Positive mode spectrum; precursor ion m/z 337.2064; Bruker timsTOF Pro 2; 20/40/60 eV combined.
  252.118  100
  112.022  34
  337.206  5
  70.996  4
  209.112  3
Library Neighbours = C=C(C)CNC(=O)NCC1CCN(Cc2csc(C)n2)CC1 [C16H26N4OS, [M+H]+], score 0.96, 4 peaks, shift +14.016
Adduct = [M+H]+
Formula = C17H28N4OS
Fragments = 252.118 C12H18N3OS+; 112.022 C5H6NS+
Groups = tertiary amine; urea; piperidine; thiazole; prenyl
Name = 1-({1-[(2-methyl-1,3-thiazol-4-yl)methyl]piperidin-4-yl}methyl)-3-(3-methylbut-2-en-1-yl)urea
Smiles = CC(C)=CCNC(=O)NCC1CCN(Cc2csc(C)n2)CC1
